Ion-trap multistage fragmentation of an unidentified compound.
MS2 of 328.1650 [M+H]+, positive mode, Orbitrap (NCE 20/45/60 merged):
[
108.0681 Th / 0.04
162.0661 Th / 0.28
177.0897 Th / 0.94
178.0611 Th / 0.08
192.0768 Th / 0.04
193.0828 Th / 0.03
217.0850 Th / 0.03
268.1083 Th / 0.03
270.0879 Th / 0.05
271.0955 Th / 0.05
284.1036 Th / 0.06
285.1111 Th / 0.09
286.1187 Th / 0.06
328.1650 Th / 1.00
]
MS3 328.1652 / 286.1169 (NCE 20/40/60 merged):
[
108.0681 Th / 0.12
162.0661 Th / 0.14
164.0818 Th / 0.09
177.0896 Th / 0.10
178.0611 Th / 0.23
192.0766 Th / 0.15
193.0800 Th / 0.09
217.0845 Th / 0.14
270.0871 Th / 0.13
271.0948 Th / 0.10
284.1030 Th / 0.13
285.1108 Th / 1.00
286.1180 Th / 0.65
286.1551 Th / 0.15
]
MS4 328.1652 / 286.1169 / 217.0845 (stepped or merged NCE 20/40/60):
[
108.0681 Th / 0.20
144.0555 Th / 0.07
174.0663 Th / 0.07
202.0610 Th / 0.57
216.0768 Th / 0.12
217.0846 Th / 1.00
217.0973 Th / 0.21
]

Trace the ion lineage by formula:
C18H22N3O3+, minus C3H6 gives C15H16N3O3+
formula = C18H21N3O3
smiles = CCCOc1cccc(Oc2cc3c(cc2N)n(C)c(=O)n3C)c1
